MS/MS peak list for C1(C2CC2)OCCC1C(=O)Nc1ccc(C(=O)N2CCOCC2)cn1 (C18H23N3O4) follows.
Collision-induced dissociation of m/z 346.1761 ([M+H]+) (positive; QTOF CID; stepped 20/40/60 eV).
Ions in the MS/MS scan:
#m/z;intensité;attribution
70.0289;2;C3H4NO+
78.0340;4;C5H4N+
86.0602;6;C4H8NO+
106.0293;6;C6H4NO+
114.0555;7;C5H8NO2+
121.0404;4;C6H5N2O+
123.0560;6;C6H7N2O+
139.0758;3;C8H11O2+
149.0352;34;C7H5N2O2+
208.1084;15;C10H14N3O2+
234.0876;100;C11H12N3O3+
276.1333;3;C14H18N3O3+
346.1766;33;C18H24N3O4+
CCS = 191.6
